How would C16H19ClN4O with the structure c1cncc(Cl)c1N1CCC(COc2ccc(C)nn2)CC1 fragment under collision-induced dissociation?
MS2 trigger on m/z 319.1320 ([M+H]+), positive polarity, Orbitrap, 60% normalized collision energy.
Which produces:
(41.0387; 8) [C3H5+]
(55.0543; 7) [C4H7+]
(69.0698; 70) [C5H9+]
(111.0553; 11) [C5H7N2O+]
(139.0059; 26) [C6H4ClN2+]
(141.0215; 75) [C6H6ClN2+]
(155.0371; 43) [C7H8ClN2+]
(167.0372; 19) [C8H8ClN2+]
(179.0373; 5) [C9H8ClN2+]
(180.0452; 10)
(181.0530; 13) [C9H10ClN2+]
(209.0843; 100) [C11H14ClN2+]
